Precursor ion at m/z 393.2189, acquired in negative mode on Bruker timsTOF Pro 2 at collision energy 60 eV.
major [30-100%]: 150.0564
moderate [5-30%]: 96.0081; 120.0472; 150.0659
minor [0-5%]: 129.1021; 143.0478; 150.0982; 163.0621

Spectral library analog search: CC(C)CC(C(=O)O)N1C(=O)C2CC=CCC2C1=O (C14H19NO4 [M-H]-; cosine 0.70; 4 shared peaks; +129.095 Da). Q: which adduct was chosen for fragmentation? [M-H]-. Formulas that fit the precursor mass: C24H30N2O3 (+1.4 ppm), C16H31F5N2O3 (+1.8 ppm), C20H34F3O2P (+3.4 ppm), C17H35N2O6P (+7.4 ppm); 54 CHNOPSFCl formulas within 10 ppm. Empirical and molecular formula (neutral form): C24H30N2O3. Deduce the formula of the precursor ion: C24H29N2O3-. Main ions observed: 163.0621 C9H9NO2-, 150.0659 C9H10O2-, 150.0564 C8H8NO2-, 129.1021 C6H13N2O-, 96.0081 C4H2NO2-. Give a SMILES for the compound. CC(C)CC(C(=O)NC1CCCc2ccccc21)N1C(=O)C2CC=CCC2C1=O.
